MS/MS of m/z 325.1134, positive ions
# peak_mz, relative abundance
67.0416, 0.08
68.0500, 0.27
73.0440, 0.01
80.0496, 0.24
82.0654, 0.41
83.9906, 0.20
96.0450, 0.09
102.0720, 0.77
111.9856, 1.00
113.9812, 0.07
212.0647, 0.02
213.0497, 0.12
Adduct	[M+H]+
Formula	C14H17FN4O2S
Fragments	111.9856 C4H2NOS+; 102.0720 C5H9FN+; 82.0654 C5H8N+; 80.0496 C5H6N+; 68.0500 C4H6N+
Smiles	Cc1oncc1CN1CC(F)CC1CNC(=O)c1ccsn1
Instrument	Bruker timsTOF Pro 2
Collision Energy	60 eV
Ccs	170.0
